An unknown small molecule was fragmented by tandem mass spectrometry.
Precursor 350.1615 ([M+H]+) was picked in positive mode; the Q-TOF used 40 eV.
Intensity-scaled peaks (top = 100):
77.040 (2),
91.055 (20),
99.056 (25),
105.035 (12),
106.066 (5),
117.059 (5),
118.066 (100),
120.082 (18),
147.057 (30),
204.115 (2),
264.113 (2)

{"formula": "C19H19N5O2", "smiles": "O=C1NCCN1Cc1ccccc1NCc1nnc(-c2ccccc2)o1"}
